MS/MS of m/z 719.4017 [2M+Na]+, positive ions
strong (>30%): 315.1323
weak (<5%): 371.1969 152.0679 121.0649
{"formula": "C19H28N2O4", "fragments": "315.1323 C15H20N2NaO4+; 121.0649 C8H9O+", "diagnostic_ions": "121.0649 = methoxybenzyl", "smiles": "COc1ccc(CNC(=O)N2CCC(C(=O)OC(C)(C)C)CC2)cc1", "name": "tert-butyl 1-{[(4-methoxyphenyl)methyl]carbamoyl}piperidine-4-carboxylate", "instrument": "Bruker timsTOF Pro 2", "collision_energy": "60 eV", "ccs": "267.4"}
